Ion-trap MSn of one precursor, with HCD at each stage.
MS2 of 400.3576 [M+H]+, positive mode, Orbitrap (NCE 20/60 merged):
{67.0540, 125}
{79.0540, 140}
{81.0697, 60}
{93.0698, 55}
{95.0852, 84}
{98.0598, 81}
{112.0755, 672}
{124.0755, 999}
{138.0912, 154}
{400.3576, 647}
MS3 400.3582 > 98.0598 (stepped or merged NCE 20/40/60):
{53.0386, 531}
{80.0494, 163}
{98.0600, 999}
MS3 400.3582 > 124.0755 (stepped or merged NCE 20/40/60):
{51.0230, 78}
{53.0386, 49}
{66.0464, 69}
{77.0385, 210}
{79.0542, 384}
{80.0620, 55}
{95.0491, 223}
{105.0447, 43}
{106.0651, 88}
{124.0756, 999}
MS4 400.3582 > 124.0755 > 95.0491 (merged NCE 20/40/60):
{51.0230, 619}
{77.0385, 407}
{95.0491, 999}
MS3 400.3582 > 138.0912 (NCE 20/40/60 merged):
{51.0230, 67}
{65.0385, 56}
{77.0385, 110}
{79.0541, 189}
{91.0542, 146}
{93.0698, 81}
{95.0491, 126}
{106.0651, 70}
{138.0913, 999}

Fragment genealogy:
C27H46NO+ -(C22H38)-> C5H8NO+
C27H46NO+ -(C20H36)-> C7H10NO+ -(CH3N)-> C6H7O+
C27H46NO+ -(C19H34)-> C8H12NO+
Formula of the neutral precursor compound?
C27H45NO
Exam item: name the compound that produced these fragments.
Olesoxime
2D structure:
CC(C)CCCC(C)C1CCC2C3CCC4=CC(=NO)CCC4(C)C3CCC12C
